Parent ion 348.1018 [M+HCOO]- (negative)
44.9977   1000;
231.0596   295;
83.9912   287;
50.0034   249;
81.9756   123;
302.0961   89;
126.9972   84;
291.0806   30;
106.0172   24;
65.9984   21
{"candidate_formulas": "C12H21ClF3NS (+0.2 ppm), C10H18ClN7S (+1.0 ppm), C15H17N3O2S (-1.8 ppm), C9H20Cl2FN5O (+2.3 ppm), C8H20ClFN5O2P (+2.9 ppm); 22 CHNOPSFCl formulas within 5 ppm", "formula": "C15H17N3O2S", "fragments": "302.0961 C15H16N3O2S-; 231.0596 C12H11N2OS-; 126.9972 C4H3N2OS-; 83.9912 C3H2NS-; 81.9756 C3NS-; 50.0034 C3N-", "name": "N2-ETHYL-N4-(2-PHENYLETHYL)-1,3-THIAZOLE-2,4-DICARBOXAMIDE", "smiles": "CCNC(=O)c1nc(C(=O)NCCc2ccccc2)cs1", "instrument": "Orbitrap ID-X, MSn scans merged into one pseudo-MS2", "collision_energy": "merged NCE 15/20/40/60"}
